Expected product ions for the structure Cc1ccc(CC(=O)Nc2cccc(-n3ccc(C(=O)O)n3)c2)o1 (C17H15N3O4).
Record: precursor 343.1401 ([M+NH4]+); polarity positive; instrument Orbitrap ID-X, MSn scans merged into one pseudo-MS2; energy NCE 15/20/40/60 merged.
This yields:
	43.0179, 15 "C2H3O+"
	67.0541, 3 "C5H7+"
	95.0491, 100 "C6H7O+"
	142.0526, 4 "C9H6N2+"
	186.0662, 4 "C10H8N3O+"
	201.0771, 8
	212.0456, 6 "C11H6N3O2+"
	214.0612, 7 "C11H8N3O2+"
	230.0560, 10 "C11H8N3O3+"
	257.1395, 4
	308.1032, 4 "C17H14N3O3+"
	326.1135, 53 "C17H16N3O4+"
